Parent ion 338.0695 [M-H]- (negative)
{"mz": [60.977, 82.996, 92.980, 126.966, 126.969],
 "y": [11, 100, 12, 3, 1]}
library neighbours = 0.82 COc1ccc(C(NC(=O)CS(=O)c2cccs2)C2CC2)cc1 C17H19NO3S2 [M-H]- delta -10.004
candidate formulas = C16H18FNO2S2 (+1.4 ppm), C8H20ClFN3O6P (+1.6 ppm), C9H16ClFN7O2P (-2.3 ppm); 86 CHNOPSFCl formulas within 10 ppm
formula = C16H18FNO2S2
fragments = 82.996 C4H3S-, 60.977 CHOS-
groups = amide; benzene ring; thiophene; aryl fluoride
smiles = CC(C)C(NC(=O)CS(=O)c1cccs1)c1ccc(F)cc1
instrument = Bruker timsTOF Pro 2
collision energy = 60 eV
ccs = 174.5
